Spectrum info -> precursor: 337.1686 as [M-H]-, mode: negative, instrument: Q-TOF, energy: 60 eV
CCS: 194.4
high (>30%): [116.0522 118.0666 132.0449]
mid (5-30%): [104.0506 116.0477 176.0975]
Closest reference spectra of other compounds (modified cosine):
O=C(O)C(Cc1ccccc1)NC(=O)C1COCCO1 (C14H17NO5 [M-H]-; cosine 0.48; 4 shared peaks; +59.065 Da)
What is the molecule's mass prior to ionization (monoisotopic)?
338.1743
Empirical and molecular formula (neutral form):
C19H22N4O2
Fragment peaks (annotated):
176.0975 C10H12N2O-, 118.0666 C8H8N-, 116.0522 C8H6N-, 116.0477 C3H6N3O2-, 104.0506 C7H6N-
Ring/double-bond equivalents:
11
Any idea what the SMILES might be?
CC(NC(N)=O)C(=O)Nc1ccc(CN2CCc3ccccc32)cc1
